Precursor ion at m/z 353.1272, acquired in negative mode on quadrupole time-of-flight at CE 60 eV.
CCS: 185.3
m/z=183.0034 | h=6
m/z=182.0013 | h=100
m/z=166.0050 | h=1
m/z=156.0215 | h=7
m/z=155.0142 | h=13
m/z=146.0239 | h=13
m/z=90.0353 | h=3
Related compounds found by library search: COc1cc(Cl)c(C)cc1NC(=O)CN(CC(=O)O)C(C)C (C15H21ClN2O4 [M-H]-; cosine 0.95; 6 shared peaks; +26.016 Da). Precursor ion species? [M-H]-. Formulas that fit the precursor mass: C17H23ClN2O4 (-0.4 ppm), C14H26O8S (-1.0 ppm), C17H29Cl2FS (-1.8 ppm); 79 CHNOPSFCl formulas within 10 ppm. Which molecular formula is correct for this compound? C17H23ClN2O4. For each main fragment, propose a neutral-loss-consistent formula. 182.0013 C8H5ClNO2-; 156.0215 C7H7ClNO-; 146.0239 C8H4NO2-; 90.0353 C6H4N-. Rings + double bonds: 7. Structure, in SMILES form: COc1cc(Cl)c(C)cc1NC(=O)C(C)N1CCC(C)(C(=O)O)C1.
